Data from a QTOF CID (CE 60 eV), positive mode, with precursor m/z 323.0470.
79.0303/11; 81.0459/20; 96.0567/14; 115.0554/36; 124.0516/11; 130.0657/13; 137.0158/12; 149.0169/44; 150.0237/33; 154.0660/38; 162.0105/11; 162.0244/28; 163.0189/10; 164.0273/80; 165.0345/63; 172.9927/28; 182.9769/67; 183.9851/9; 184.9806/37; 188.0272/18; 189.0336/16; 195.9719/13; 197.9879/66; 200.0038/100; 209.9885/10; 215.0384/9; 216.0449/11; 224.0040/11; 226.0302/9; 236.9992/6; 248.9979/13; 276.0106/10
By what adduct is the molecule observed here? [M+H]+
What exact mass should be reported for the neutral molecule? 322.0388
Possible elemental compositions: C8H9F2N6O4P (+1.9 ppm), C14H12Cl2N4O (+2.8 ppm), C12H10N4O5S (+7.9 ppm), C14H7N6O2P (+9.0 ppm), C11H12ClFN2O6 (+9.1 ppm); 103 CHNOPSFCl formulas within 10 ppm
Which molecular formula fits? C14H12Cl2N4O
For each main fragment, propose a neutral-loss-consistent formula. 200.0038 C9H8Cl2N+; 197.9879 C9H6Cl2N+; 182.9769 C9H5Cl2+; 164.0273 C9H7ClN+; 149.0169 C9H6Cl+
Name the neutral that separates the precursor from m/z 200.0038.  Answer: C5H5N3O
Best-matching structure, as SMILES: c1ncc(C(N)=O)nc1N1CCc2c(Cl)cc(Cl)cc2C1
Compound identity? 6-(5,7-dichloro-1,2,3,4-tetrahydroisoquinolin-2-yl)pyrazine-2-carboxamide
